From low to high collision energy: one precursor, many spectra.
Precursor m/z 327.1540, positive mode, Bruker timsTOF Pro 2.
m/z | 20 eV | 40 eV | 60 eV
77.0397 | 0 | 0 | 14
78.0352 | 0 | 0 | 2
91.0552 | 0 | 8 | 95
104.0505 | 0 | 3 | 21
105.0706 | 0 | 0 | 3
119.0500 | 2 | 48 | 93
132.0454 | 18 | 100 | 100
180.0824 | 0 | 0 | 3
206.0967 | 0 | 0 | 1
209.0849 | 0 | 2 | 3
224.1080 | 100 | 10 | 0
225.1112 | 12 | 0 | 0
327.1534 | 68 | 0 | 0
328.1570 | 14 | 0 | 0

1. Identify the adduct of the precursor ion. [M+NH4]+
2. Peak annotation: 132.0454 C8H6NO+; 119.0500 C8H7O+; 91.0552 C7H7+; 77.0397 C6H5+
3. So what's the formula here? C15H19NO6
4. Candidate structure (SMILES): COc1cccc(OC)c1CC(=O)N1CCOC(C(=O)O)C1
